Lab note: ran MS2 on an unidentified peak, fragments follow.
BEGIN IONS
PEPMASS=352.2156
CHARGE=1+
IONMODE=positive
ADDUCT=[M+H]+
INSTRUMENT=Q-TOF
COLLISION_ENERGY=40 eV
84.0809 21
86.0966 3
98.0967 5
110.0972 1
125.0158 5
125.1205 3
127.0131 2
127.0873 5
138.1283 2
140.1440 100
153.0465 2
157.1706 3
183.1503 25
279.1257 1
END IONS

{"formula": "C19H30ClN3O", "smiles": "C1CN(CC(C)C)CCC1NC(=O)NC(C)Cc1ccc(Cl)cc1", "name": "1-[1-(4-chlorophenyl)propan-2-yl]-3-[1-(2-methylpropyl)piperidin-4-yl]urea"}
